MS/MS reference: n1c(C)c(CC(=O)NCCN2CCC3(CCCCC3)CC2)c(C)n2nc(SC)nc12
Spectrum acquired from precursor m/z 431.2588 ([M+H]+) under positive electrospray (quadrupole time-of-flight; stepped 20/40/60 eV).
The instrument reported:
x=154.160 RelativeIntensity=7
x=180.176 RelativeIntensity=11
x=201.102 RelativeIntensity=4
x=207.071 RelativeIntensity=13
x=231.113 RelativeIntensity=4
x=235.066 RelativeIntensity=25
x=278.108 RelativeIntensity=54
x=431.261 RelativeIntensity=100
Collision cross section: 210.3
